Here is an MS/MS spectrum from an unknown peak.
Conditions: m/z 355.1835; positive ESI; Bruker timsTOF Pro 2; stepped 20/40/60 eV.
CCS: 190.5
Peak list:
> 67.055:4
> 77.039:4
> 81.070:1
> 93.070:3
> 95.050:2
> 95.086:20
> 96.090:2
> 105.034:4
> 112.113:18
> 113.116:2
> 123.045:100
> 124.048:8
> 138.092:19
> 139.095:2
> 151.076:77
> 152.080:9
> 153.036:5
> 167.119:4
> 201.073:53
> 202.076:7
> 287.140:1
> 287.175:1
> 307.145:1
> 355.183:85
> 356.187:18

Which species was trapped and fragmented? [M+H]+. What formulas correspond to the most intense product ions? 201.073 C10H11F2O2+; 112.113 C7H14N+; 95.086 C7H11+; 77.039 C6H5+; 67.055 C5H7+. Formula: C18H24F2N2O3. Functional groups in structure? urea, benzene ring. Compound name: N-{[4-(difluoromethoxy)-3-ethoxyphenyl]methyl}-2-azaspiro[3.4]octane-2-carboxamide. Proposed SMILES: CCOc1cc(CNC(=O)N2CC3(CCCC3)C2)ccc1OC(F)F.
